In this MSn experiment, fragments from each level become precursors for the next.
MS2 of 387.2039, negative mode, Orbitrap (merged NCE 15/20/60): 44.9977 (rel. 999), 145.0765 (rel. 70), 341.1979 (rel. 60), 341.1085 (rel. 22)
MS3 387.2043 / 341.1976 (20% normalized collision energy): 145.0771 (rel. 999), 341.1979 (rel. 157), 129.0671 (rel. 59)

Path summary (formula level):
C20H27N4O4-, minus CH2O2 gives C19H25N4O2-
adduct	[M+HCOO]-
formula	C19H26N4O2
smiles	c1ccc2nc(CC)n(C3CCN(C(=O)C(C)NC(C)=O)CC3)c2c1
